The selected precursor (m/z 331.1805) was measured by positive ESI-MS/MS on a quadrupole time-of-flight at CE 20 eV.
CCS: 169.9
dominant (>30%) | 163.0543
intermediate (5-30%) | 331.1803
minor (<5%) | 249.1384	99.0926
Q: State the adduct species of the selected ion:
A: [M+H]+
Q: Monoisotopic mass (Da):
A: 330.1726
Q: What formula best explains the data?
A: C14H26N4O3S
Q: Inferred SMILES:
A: CC1CC1C(=O)N1CCN(S(=O)(=O)N2CCN(C)CC2)CC1
